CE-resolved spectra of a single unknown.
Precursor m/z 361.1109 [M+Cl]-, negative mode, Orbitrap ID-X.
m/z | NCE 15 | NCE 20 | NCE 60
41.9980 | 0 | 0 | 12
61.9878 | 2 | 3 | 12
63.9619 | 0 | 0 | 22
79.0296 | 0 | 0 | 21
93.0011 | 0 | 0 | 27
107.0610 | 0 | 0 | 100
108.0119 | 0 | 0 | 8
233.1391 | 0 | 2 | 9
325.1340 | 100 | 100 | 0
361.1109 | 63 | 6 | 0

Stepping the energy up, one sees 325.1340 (C14H21N4O3S-) lose its lead to 107.0610 (C6H7N2-).
formula: C14H22N4O3S
smiles: CCc1ncncc1C(=O)NC1CCN(S(=O)(=O)CC)CC1
